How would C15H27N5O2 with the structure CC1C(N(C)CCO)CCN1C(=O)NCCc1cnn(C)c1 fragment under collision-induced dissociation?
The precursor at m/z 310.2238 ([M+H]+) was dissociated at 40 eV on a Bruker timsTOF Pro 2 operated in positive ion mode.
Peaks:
82.0655	68
84.0808	999
98.0972	55
100.0747	31
109.0764	155
110.0600	48
114.0926	70
141.1032	65
142.1233	91
152.0826	83
157.0986	51
185.1285	360
